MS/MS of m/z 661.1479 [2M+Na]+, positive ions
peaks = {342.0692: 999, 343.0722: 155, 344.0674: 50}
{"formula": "C15H14FN3O2S", "instrument": "Bruker timsTOF Pro 2", "collision_energy": "40 eV", "ccs": "261.5"}
